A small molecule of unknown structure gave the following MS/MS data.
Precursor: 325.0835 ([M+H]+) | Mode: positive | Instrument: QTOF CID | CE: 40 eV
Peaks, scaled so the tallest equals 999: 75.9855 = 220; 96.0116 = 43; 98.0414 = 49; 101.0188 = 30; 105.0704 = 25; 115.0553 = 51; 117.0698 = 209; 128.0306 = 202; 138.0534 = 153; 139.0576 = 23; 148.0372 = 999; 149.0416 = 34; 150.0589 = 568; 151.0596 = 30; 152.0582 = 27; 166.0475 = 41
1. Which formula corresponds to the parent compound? C12H15F3N2O3S
2. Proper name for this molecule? 2-(butane-1-sulfonamido)-N-(2,3,4-trifluorophenyl)acetamide
3. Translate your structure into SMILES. CCCCS(=O)(=O)NCC(=O)Nc1ccc(F)c(F)c1F
